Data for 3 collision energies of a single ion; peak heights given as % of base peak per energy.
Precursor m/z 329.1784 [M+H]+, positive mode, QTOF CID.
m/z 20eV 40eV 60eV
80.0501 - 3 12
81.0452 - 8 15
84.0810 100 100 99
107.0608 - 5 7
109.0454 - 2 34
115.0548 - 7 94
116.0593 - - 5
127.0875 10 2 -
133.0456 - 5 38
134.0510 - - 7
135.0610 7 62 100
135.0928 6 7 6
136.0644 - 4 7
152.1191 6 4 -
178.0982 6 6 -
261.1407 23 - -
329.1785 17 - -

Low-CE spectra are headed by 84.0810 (C5H10N+); high-CE spectra are headed by 135.0610 (C9H8F+).
1. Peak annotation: 261.1407 C15H18FN2O+, 135.0610 C9H8F+, 133.0456 C9H6F+, 115.0548 C9H7+, 109.0454 C7H6F+, 84.0810 C5H10N+, 81.0452 C4H5N2+
2. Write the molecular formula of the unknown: C18H21FN4O
3. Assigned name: N-(4-fluoro-2,3-dihydro-1H-inden-1-yl)-2-(1H-pyrazol-4-yl)piperidine-1-carboxamide
4. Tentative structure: c1[nH]ncc1C1CCCCN1C(=O)NC1CCc2c(F)cccc21
